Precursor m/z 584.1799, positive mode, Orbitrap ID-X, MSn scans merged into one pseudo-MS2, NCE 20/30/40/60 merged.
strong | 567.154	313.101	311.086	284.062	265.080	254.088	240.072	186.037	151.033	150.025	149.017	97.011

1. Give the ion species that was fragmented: [M+H]+
2. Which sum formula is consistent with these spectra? C31H29N5O3S2
3. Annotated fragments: 567.154 C31H27N4O3S2+; 265.080 C16H13N2S+; 186.037 C11H8NS+; 151.033 C7H7N2S+; 150.025 C7H6N2S+; 149.017 C7H5N2S+
4. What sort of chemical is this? Benzenoids / Tetralins
5. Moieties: carboxylic acid; primary amine; benzene ring; thiazole
6. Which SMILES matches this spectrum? NCc1ccc(OCCCc2sc(-c3ccc4c(c3)C(=NNc3nc5ccccc5s3)CCC4)nc2C(=O)O)cc1
